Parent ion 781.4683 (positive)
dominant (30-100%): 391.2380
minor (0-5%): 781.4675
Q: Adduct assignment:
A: [2M+H]+
Q: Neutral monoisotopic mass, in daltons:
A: 390.2307
Q: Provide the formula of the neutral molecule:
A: C25H30N2O2
Q: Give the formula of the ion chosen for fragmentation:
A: C50H61N4O4+
Q: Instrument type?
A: Bruker timsTOF Pro 2
Q: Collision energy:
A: 20 eV
Q: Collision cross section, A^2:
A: 282.7
